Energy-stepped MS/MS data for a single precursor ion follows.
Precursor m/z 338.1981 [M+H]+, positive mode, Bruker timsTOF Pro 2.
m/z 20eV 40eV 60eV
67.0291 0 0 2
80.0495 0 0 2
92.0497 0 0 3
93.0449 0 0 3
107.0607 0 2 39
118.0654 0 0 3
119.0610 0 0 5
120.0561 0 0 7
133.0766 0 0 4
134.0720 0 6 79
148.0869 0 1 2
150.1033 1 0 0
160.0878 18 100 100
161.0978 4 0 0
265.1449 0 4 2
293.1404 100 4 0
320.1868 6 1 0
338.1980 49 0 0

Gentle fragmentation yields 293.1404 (C17H17N4O+) as the main ion, while stronger fragmentation makes 160.0878 (C9H10N3+) the main ion.
Which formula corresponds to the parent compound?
C19H23N5O
Resolved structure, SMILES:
Cc1cc(C)n2cc(CNc3ccccc3CC(=O)N(C)C)nc2n1
